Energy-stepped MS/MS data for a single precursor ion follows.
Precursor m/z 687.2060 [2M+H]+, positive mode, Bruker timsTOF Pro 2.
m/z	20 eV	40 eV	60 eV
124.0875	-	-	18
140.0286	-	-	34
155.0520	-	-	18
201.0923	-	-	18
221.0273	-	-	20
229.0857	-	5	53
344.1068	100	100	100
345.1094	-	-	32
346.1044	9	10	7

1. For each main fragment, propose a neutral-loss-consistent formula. 140.0286 C5H6N3S+; 124.0875 C6H10N3+
2. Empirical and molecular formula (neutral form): C17H17N3O3S
3. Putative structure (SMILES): C=CCn1c(C)nnc1SCc1cc(=O)oc2c(C)c(O)ccc12
